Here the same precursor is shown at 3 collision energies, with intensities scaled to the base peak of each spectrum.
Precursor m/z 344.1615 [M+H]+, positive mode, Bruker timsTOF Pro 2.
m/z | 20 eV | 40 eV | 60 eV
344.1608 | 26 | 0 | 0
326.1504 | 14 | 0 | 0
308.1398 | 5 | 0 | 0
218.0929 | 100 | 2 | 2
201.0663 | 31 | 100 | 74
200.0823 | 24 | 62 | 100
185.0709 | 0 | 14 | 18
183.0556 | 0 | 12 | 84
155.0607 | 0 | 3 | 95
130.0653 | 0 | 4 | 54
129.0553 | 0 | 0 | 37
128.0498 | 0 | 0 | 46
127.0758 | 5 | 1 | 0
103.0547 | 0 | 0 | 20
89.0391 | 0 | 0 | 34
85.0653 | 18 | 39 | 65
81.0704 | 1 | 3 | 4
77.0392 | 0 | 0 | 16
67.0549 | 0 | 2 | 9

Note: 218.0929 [C11H12N3O2+] is the top peak at low CE, replaced by 200.0823 [C11H10N3O+] once the energy is high.
Q: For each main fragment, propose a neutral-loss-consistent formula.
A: 326.1504 C18H20N3O3+; 218.0929 C11H12N3O2+; 201.0663 C11H9N2O2+; 200.0823 C11H10N3O+; 185.0709 C11H9N2O+; 183.0556 C11H7N2O+; 155.0607 C10H7N2+; 130.0653 C9H8N+
Q: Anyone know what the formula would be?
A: C18H21N3O4
Q: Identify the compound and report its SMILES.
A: O=C(CC1CCCCO1)NCc1cccc(-n2ccc(C(=O)O)n2)c1
Q: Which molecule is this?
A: 1-(3-{[2-(oxan-2-yl)acetamido]methyl}phenyl)-1H-pyrazole-3-carboxylic acid
